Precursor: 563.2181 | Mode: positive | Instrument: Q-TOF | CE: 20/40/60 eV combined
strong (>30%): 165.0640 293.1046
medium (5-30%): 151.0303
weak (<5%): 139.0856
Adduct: [2M+Na]+
Formula: C11H18N4O2S
Precursor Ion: C22H36N8NaO4S2+
Fragments: 165.0640 C6H10N2NaO2+, 151.0303 C5H8N2NaS+
Groups: amide; urea; thiazole
Smiles: Cc1nc(NC(=O)NCC(C)(C)C(N)=O)sc1C
